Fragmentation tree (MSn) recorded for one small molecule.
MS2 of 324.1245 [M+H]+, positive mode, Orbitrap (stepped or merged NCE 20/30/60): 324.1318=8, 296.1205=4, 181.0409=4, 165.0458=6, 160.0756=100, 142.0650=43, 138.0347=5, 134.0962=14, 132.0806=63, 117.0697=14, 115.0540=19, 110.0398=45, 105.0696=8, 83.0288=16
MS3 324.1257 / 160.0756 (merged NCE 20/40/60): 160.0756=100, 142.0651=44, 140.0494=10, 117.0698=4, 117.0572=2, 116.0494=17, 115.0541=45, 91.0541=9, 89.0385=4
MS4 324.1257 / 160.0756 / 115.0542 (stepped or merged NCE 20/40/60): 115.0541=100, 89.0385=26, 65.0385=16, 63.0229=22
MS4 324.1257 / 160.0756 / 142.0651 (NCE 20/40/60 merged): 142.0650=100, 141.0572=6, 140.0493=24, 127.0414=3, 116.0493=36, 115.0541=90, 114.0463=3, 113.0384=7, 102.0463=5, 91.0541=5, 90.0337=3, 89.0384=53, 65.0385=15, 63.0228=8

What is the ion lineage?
C17H15FN5O+, minus C7H5FN4 gives C10H10NO+, minus CH3NO gives C9H7+
C17H15FN5O+, minus C7H5FN4 gives C10H10NO+, minus H2O gives C10H8N+
Which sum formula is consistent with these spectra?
C17H14FN5O
Assigned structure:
O=C(c1nnn(-c2ccc(F)cc2)n1)N1CCc2ccccc2C1
